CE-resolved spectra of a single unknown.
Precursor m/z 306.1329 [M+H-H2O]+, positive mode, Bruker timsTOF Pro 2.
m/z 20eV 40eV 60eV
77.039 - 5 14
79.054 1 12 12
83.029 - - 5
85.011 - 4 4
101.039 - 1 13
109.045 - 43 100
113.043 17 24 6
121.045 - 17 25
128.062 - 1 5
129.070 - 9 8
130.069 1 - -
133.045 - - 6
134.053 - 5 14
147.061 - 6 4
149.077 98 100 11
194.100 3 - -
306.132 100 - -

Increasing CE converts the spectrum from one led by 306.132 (C17H21FNOS+) to one led by 109.045 (C7H6F+).
{"fragments": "149.077 C10H10F+; 134.053 C9H7F+; 121.045 C8H6F+; 109.045 C7H6F+; 101.039 C8H5+; 79.054 C6H7+; 77.039 C6H5+", "formula": "C17H22FNO2S", "smiles": "O=C(NCC1(O)CCSCC1)C1(c2cccc(F)c2)CCC1"}
